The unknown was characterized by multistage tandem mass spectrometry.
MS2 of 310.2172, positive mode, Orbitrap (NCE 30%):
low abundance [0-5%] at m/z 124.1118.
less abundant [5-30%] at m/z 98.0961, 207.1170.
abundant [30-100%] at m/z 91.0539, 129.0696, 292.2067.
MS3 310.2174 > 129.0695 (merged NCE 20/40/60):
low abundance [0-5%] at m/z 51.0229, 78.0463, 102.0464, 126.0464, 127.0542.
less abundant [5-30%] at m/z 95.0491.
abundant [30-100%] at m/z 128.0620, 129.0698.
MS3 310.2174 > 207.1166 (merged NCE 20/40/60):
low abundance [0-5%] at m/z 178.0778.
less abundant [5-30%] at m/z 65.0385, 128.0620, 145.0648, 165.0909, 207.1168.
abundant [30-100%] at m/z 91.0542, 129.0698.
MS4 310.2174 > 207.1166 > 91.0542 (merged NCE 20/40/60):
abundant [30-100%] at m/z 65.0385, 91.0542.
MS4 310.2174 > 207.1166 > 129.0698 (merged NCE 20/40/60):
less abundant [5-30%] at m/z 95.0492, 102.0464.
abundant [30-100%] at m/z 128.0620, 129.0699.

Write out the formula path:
C21H28NO+ -(C11H19NO)-> C10H9+
C21H28NO+ -(C5H13NO)-> C16H15+ -(C9H8)-> C7H7+
C21H28NO+ -(C5H13NO)-> C16H15+ -(C6H6)-> C10H9+
ADDUCT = [M+H]+
FORMULA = C21H27NO
CLASS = Benzene and substituted derivatives / Diphenylmethanes
NAME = Diphenidol
SMILES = OC(CCCN1CCCCC1)(c1ccccc1)c1ccccc1
